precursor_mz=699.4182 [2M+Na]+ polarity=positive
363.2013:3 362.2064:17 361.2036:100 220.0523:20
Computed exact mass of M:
338.2140
Best-fit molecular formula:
C17H30N4OS
Interpreted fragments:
361.2036 C17H30N4NaOS+; 220.0523 C8H11N3NaOS+
In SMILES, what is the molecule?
CC(C1CCCCC1)N(C)C(=O)NCc1nnc(C(C)(C)C)s1
Instrument:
Bruker timsTOF Pro 2
Which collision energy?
60 eV
Collision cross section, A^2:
268.9
